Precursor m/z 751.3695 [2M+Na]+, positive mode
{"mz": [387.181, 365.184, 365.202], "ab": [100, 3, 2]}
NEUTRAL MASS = 364.1899
FORMULA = C21H24N4O2
INSTRUMENT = Bruker timsTOF Pro 2
COLLISION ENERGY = 40 eV
CCS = 258.9
